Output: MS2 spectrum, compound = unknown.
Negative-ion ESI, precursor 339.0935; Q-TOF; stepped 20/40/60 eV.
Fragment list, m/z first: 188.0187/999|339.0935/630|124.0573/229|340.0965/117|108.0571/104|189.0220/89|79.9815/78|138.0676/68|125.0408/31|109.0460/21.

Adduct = [M-H]-
Neutral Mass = 340.1005
Precursor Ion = C14H16FN4O3S-
Fragments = 188.0187 C7H7FNO2S-, 108.0571 C5H6N3-, 79.9815 H2NO2S-
Formula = C14H17FN4O3S
Rdbe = 8
Groups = sulfonamide, benzene ring, aryl fluoride
Smiles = Cc1ccc(F)cc1S(=O)(=O)NCC1CCOC1c1ncn[nH]1
